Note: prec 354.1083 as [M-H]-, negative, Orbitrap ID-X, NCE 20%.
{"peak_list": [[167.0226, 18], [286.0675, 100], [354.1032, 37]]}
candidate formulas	C19H18FN3OS (+0.3 ppm), C11H22FN5O3S2 (+2.2 ppm), C10H18F5N3O5 (-3.1 ppm); 44 CHNOPSFCl formulas within 5 ppm
formula	C19H18FN3OS
smiles	CCN1CCc2nc3sc(C(=O)c4ccc(F)cc4)c(N)c3cc2C1
